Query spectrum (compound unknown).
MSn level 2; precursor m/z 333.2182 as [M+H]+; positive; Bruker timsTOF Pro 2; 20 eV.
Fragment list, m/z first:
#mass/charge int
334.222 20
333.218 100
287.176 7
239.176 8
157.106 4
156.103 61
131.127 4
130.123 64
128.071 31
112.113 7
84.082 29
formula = C19H28N2O3
name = 4-ethoxy-N-(2-phenoxycyclopentyl)piperidine-1-carboxamide
smiles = CCOC1CCN(C(=O)NC2CCCC2Oc2ccccc2)CC1
